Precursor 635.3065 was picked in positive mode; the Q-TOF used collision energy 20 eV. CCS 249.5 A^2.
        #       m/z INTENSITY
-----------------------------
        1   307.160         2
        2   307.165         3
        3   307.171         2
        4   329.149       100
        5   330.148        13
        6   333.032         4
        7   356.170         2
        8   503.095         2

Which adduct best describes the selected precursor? [2M+Na]+. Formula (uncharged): C16H22N2O4.
